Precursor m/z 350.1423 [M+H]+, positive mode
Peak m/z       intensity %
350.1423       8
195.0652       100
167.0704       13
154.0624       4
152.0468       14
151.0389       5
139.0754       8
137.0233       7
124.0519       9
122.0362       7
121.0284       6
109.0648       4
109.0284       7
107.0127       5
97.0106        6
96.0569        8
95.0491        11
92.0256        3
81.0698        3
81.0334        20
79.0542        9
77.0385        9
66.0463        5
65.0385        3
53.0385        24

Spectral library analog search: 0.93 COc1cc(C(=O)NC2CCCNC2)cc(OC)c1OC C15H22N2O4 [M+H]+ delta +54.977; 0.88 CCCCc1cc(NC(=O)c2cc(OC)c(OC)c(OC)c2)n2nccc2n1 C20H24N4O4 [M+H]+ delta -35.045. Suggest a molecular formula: C18H23NO4S. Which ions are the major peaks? 195.0652 C10H11O4+; 81.0334 C5H5O+; 53.0385 C4H5+. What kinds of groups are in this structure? amide; methoxy; benzene ring; thiophene. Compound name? 3,4,5-trimethoxy-N-[2-methyl-2-(thiophen-3-yl)propyl]benzamide. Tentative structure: COc1cc(C(=O)NCC(C)(C)c2ccsc2)cc(OC)c1OC. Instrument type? Orbitrap ID-X, MSn scans merged into one pseudo-MS2. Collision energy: NCE 20/30/40/60 merged.
